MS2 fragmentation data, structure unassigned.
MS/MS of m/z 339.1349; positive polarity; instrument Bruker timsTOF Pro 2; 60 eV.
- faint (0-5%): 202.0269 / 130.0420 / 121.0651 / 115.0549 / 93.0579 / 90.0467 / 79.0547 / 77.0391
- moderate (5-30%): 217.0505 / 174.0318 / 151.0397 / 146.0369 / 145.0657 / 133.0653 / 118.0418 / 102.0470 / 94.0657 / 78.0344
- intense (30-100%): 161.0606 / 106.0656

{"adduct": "[M+H]+", "formula": "C19H18N2O4", "name": "2-(7-methoxy-2-oxo-2H-chromen-4-yl)-N-[2-(pyridin-2-yl)ethyl]acetamide", "smiles": "COc1ccc2c(CC(=O)NCCc3ccccn3)cc(=O)oc2c1"}
